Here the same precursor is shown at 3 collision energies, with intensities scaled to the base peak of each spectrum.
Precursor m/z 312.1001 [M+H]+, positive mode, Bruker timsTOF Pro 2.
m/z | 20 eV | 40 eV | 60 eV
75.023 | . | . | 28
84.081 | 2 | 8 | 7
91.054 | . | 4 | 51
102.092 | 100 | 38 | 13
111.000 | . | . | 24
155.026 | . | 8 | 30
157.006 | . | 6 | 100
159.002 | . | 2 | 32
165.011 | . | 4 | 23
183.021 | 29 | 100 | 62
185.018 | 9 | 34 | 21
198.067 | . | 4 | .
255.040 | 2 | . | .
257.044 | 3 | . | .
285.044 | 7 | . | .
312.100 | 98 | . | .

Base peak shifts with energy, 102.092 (C5H12NO+) first, then 157.006 (C7H6ClO2+) at the top of the ramp.
Question: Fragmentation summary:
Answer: 183.021 C9H8ClO2+, 165.011 C9H6ClO+, 157.006 C7H6ClO2+, 155.026 C8H8ClO+, 111.000 C6H4Cl+, 102.092 C5H12NO+, 91.054 C7H7+, 75.023 C6H3+
Question: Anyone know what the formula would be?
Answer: C15H18ClNO4
Question: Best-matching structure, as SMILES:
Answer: CC1CN(C(=O)Cc2cc(Cl)c3c(c2)OCCO3)CCO1
Question: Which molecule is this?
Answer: 2-(8-chloro-2,3-dihydro-1,4-benzodioxin-6-yl)-1-(2-methylmorpholin-4-yl)ethan-1-one
